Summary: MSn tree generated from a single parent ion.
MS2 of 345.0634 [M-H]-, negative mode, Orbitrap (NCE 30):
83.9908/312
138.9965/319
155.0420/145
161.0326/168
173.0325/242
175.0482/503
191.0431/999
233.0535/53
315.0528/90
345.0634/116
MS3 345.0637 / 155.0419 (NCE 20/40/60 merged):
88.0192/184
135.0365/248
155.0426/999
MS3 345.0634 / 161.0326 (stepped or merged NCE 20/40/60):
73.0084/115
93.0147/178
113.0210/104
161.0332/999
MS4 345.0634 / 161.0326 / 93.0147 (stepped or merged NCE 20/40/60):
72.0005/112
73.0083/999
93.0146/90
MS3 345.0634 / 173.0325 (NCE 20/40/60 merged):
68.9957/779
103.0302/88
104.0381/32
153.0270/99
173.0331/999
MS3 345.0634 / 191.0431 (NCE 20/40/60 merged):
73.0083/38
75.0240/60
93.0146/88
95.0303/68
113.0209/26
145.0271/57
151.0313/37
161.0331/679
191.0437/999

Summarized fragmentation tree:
C13H12F3N4O2S-, minus C6H7FN2O2S gives C7H5F2N2-
C13H12F3N4O2S-, minus C7H8N2O2S gives C6H4F3N2-
C13H12F3N4O2S-, minus C6H8N2O2S gives C7H4F3N2-
formula	C13H13F3N4O2S
smiles	O=C(Cn1nc(C(F)(F)F)c2c1CCOC2)NCc1nccs1
name	N-[(1,3-thiazol-2-yl)methyl]-2-[3-(trifluoromethyl)-1H,4H,6H,7H-pyrano[4,3-c]pyrazol-1-yl]acetamide
